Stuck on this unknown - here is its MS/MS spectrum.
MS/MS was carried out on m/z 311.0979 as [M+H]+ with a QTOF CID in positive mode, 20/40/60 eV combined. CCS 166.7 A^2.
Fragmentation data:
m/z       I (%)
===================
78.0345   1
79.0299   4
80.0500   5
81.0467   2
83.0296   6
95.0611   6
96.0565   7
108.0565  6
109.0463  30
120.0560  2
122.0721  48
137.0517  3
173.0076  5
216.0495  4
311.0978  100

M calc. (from [M+H]+): 311.0979 - 1.0073 = 310.0906 Da
There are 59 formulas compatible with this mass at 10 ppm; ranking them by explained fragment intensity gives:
C11H9F3N8 +1.3 ppm, 100%
C10H16F2N4O3S -1.6 ppm, 100%
C13H15FN4O2S +2.1 ppm, 100%
C8H10F4N8O -2.4 ppm, 100%
C18H12F2N2O -3.7 ppm, 100%
While C13H15FN4O2S and C11H9F3N8 explain an equal share of the peaks, the assignment goes to C13H15FN4O2S (+2.1 ppm, RDBE 8).
Going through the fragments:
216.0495 C9H11FNO2S+, loss of C4H5N3
173.0076 C7H6FO2S+, loss of C6H10N4
109.0463 C7H6F+, loss of C6H10N4O2S; fluorobenzyl
Fragment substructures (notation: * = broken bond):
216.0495 *CCNS(=O)(=O)c1ccc(F)c(C)c1
173.0076 *S(=O)(=O)c1ccc(F)c(C)c1
109.0463 *c1ccc(F)c(C)c1
Identified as Cc1cc(S(=O)(=O)NCCNc2ncccn2)ccc1F (molecular formula C13H15FN4O2S).
